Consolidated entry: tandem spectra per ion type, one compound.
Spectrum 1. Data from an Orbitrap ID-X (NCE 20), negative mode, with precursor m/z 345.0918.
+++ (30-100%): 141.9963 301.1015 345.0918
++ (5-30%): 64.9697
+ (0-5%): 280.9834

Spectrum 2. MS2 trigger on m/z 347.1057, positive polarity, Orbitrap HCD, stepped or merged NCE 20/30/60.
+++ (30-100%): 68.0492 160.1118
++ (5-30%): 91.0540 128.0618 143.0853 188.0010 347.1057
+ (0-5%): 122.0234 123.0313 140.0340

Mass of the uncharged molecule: 346.0991 from 345.0918 as [M-H]-, 346.0984 from 347.1057 as [M+H]+.
{"formula": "C17H18N2O4S", "fragments": "from the [M-H]- precursor, 301.1015 C16H17N2O2S-, 141.9963 C5H4NO2S-, 64.9697 HO2S-", "smiles": "O=C(O)c1cncc(S(=O)(=O)N2CCC(Cc3ccccc3)C2)c1"}
